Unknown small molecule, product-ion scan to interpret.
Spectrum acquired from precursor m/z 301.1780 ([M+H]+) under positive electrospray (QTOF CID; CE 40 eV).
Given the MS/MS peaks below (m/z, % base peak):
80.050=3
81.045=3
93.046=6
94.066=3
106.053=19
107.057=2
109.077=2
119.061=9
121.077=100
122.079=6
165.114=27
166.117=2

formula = C15H20N6O
name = 4-[(1-cyclopropyl-1H-imidazol-2-yl)methyl]-1-(1-methyl-1H-pyrazol-4-yl)piperazin-2-one
smiles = Cn1cc(N2CCN(Cc3nccn3C3CC3)CC2=O)cn1
